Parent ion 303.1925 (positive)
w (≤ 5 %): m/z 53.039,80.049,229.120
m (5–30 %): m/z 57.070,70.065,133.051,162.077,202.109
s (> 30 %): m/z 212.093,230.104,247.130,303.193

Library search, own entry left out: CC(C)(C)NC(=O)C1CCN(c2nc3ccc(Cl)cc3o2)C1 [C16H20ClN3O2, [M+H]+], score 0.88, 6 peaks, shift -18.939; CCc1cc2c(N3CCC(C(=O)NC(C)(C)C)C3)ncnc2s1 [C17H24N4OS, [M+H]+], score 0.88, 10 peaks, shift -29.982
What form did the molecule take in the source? [M+H]+
Which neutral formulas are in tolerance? C15H22N6O (-0.9 ppm), C7H24ClFN10 (-1.9 ppm), C20H24F2 (+2.0 ppm), C10H22F4N6 (+3.4 ppm), C12H23FN6O2 (-4.7 ppm); 8 CHNOPSFCl formulas within 5 ppm
Top-ranked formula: C15H22N6O
Formula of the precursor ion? C15H23N6O+
Assigned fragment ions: 247.130 C11H15N6O+; 230.104 C11H12N5O+; 212.093 C11H10N5+; 202.109 C10H12N5+; 162.077 C7H8N5+; 133.051 C6H5N4+; 70.065 C4H8N+; 57.070 C4H9+
Which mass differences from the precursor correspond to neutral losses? C4H8 (butene) to 247.130
What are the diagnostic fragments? 70.065 = pyrrolinium (proline/pyrrolidine immonium), 57.070 = butyl cation
Translate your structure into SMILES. Cn1ncc2c(N3CCC(C(=O)NC(C)(C)C)C3)ncnc21
Instrument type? Orbitrap ID-X, MSn scans merged into one pseudo-MS2
Which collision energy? merged NCE 20/40/45/60
